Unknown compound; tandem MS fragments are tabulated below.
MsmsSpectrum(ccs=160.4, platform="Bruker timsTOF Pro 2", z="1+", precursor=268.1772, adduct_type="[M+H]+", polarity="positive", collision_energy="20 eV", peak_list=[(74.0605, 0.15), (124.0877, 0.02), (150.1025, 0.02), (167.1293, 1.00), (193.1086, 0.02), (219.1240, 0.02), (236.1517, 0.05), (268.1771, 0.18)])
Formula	C12H21N5O2
Smiles	COCC(N)C(=O)N1CCN(c2cnn(C)c2)CC1
